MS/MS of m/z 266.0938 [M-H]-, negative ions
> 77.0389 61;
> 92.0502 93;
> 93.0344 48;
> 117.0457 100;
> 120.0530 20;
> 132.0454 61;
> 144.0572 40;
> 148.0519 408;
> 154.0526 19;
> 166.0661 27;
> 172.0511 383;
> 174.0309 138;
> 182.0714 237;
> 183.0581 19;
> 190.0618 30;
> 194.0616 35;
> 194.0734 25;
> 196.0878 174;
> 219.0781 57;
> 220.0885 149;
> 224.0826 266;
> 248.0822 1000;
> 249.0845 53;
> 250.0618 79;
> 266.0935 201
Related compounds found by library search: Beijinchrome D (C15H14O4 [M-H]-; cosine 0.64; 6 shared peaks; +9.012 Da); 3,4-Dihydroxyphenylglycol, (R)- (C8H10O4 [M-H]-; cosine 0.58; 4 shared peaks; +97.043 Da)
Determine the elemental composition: C15H13N3O2
Annotate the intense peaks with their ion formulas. 248.0822 C15H10N3O-, 172.0511 C9H6N3O-, 148.0519 C7H6N3O-
Q: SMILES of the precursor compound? c1ccccc1-n1nc(-c2ccoc2)cc1NC(C)=O
Instrument: Bruker timsTOF Pro 2
CE: 40 eV
CCS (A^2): 163.7
